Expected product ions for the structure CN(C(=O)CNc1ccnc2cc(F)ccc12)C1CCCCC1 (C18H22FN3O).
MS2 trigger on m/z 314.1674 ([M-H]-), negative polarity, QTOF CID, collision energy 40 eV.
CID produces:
tall (over 30%): 146.042 [C9H5FN-]
medium (5 to 30%): 161.051 [C9H6FN2-] 172.044 173.051 [C10H6FN2-] 232.087
short (up to 5%): 70.996 115.031 124.078 [C7H10NO-] 201.050
